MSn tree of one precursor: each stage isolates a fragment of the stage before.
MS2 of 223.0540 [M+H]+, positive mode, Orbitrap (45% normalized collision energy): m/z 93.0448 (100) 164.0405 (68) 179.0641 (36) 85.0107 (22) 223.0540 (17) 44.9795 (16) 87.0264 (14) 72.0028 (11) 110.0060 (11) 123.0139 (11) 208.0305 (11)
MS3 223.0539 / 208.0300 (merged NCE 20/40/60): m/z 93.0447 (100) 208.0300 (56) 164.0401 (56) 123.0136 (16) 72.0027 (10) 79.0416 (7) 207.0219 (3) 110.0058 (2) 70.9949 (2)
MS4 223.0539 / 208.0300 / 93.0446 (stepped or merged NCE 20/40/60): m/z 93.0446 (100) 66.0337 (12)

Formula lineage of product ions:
C10H11N2O2S+, minus CH3 gives C9H8N2O2S+
- Best-fit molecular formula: C10H10N2O2S
- Best-matching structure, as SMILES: CCc1nc(-n2cccc2)sc1C(=O)O
